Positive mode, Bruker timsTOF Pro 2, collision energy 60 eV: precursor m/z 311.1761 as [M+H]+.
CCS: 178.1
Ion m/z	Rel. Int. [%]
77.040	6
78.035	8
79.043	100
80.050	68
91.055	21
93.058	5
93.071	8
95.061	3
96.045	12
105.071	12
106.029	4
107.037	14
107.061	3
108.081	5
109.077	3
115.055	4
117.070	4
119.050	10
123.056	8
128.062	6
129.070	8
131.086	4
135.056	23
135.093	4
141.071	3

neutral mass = 310.1681
diagnostic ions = 91.055 = benzyl/tropylium
formula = C19H22N2O2
rdbe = 10
smiles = Cc1ccc(C2OCCCC2CNC(=O)c2ccncc2)cc1
